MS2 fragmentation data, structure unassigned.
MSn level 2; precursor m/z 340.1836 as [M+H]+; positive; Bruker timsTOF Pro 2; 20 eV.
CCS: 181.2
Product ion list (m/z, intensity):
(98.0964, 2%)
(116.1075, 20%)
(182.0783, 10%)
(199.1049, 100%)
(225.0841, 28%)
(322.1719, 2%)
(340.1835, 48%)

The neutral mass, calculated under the [M+H]+ assumption, is 340.1836 - 1.0073 = 339.1763 Da.
Accurate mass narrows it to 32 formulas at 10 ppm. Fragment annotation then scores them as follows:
C17H23F2N3O2 +1.4 ppm, 99%
C11H25N5O7 +2.7 ppm, 99%
C12H26FN5O3S +6.7 ppm, 100%
C17H23F2N3O2 and C12H26FN5O3S explain the fragments about equally well. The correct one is C17H23F2N3O2 (+1.4 ppm, RDBE 7).
Reading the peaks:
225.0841 C11H11F2N2O+, loss of C6H13NO
199.1049 C10H13F2N2+, loss of C7H11NO2
182.0783 C10H10F2N+, loss of C7H14N2O2
116.1075 C6H14NO+, loss of C11H10F2N2O
This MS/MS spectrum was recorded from O=C(NCC1CCCC1O)NC1CCN(c2ccc(F)cc2F)C1, which has the formula C17H23F2N3O2.
